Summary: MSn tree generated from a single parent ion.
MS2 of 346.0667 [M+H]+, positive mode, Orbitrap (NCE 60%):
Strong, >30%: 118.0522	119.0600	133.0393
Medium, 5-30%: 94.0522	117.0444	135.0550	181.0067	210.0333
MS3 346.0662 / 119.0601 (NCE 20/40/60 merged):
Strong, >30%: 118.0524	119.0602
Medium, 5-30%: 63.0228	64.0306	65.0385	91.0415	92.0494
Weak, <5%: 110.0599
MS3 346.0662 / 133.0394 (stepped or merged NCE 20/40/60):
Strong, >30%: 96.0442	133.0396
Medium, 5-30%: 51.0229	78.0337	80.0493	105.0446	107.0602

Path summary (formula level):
C13H14F2N3O4S+, minus C6H7F2NO4S gives C7H7N2+
1. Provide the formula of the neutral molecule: C13H13F2N3O4S
2. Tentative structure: O=C(O)C1CN(S(=O)(=O)c2c[nH]c3ncccc23)CCC1(F)F
